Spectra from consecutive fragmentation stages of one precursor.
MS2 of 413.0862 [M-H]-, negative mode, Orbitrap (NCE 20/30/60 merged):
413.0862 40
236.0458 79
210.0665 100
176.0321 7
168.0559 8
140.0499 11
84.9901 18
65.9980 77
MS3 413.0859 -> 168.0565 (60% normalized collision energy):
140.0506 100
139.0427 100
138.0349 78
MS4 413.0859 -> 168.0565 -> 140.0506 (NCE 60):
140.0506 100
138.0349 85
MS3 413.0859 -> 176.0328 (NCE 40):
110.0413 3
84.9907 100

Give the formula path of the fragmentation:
C20H12F3N4O3- -(C10H6F3NO3)-> C10H6N3- -(N2)-> C10H6N-
C20H12F3N4O3- -(C13H7N3O2)-> C7H5F3NO-
Based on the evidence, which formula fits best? C20H13F3N4O3
Which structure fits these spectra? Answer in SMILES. O=C(Cc1nnc(-c2ccc3ncccc3c2)o1)Nc1ccc(OC(F)(F)F)cc1
